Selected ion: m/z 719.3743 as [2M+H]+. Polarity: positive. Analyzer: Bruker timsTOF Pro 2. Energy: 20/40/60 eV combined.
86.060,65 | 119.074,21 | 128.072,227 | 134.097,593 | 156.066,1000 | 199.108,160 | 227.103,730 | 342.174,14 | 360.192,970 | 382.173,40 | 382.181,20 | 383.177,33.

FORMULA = C19H25N3O4
PRECURSOR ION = C38H51N6O8+
RDBE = 9
SMILES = CC(=O)N1CC(O)CC1C(=O)NC(C)C(=O)N1c2ccccc2CC1C
